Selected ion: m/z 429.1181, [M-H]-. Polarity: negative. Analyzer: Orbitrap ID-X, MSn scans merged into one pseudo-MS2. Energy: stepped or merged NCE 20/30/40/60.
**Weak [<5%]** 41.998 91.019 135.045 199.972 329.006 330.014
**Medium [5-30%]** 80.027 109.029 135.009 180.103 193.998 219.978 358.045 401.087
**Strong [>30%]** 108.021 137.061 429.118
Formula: C20H22ClF3N2O3
Smiles: CCOc1cccc(OCCN(C)C)c1C(=O)Nc1ccc(Cl)c(C(F)(F)F)c1
